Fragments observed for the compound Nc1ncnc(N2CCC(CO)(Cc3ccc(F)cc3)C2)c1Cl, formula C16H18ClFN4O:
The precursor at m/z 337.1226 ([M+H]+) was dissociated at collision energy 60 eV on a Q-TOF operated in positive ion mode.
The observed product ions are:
abundant, > 30 %	211.075, 157.028
less abundant, 5–30 %	175.098, 145.028, 130.017, 129.009, 112.990, 109.045, 100.990
low abundance, ≤ 5 %	227.070, 161.082, 148.087, 118.017, 95.048, 83.030, 82.066
CCS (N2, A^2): 172.7
